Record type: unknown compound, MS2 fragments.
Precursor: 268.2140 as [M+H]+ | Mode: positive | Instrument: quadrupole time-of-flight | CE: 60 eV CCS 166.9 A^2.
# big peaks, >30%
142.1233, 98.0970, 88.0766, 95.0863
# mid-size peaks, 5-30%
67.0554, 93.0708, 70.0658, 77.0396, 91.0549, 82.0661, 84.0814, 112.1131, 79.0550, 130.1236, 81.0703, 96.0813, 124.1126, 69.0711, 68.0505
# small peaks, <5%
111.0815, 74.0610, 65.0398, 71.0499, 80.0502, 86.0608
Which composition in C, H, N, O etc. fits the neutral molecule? C13H25N5O
Which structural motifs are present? alcohol; tertiary amine
Translate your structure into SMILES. CC(C)(C)n1nnnc1CN1CCCCCC1CO
Compound: {1-[(1-tert-butyl-1H-1,2,3,4-tetrazol-5-yl)methyl]azepan-2-yl}methanol
